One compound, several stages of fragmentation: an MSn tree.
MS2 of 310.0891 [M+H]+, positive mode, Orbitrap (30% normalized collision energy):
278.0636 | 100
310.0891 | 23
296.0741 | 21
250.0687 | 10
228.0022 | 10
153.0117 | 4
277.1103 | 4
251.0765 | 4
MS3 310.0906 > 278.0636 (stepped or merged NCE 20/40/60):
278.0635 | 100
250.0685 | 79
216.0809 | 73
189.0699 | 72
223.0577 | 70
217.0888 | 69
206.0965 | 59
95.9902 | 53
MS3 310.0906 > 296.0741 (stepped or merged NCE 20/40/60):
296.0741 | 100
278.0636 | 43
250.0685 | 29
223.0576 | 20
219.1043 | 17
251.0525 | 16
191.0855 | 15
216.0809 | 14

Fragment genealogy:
C18H16NO2S+ -(CH4O)-> C17H12NOS+
C18H16NO2S+ -(CH2)-> C17H14NO2S+
Question: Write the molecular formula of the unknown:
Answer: C18H15NO2S
Question: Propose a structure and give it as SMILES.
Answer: COC(=O)c1c(-c2ccc(-c3ccccc3)cc2)csc1N
